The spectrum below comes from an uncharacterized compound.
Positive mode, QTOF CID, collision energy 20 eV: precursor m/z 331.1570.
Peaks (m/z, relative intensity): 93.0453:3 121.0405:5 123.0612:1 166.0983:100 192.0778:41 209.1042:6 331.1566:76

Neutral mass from [M+H]+: 331.1570 - 1.0073 = 330.1497 Da.
50 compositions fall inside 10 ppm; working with C17H19FN4O2 (+1.6 ppm; RDBE 10).
Taking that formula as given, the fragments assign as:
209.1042 C9H13N4O2+, loss of C8H7F
192.0778 C9H10N3O2+, loss of C8H10FN
93.0453 C5H5N2+, loss of C12H15FN2O2
Cleavage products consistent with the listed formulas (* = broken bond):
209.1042 *NC(=O)Nc1ccnc(C(=O)N(C)C)c1
192.0778 *C(=O)Nc1ccnc(C(=O)N(C)C)c1
93.0453 *Nc1ccnc(*)c1
Identified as CC(NC(=O)Nc1ccnc(C(=O)N(C)C)c1)c1ccc(F)cc1 (molecular formula C17H19FN4O2).
